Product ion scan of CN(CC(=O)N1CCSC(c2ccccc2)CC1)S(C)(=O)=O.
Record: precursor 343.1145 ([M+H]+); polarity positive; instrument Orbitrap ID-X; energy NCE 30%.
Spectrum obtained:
mass=117.0695;height=100 "C9H9+"
mass=122.0267;height=38 "C3H8NO2S+"
mass=144.0679;height=2
mass=196.0096;height=3
mass=239.0521;height=9 "C7H15N2O3S2+"
